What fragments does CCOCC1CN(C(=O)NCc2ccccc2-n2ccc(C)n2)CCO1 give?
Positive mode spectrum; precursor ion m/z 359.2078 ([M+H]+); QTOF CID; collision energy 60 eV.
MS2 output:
dominant, >30%: 144.082 171.093 [C11H11N2+] 130.066 156.069 [C10H8N2+] 154.066 [C11H8N+] 103.055
intermediate, 5-30%: 127.055 118.066 [C8H8N+] 143.074 129.057 117.070 77.039 [C6H5+] 170.084 [C11H10N2+] 117.058 [C8H7N+] 169.076 [C11H9N2+]
Ion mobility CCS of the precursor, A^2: 187.4
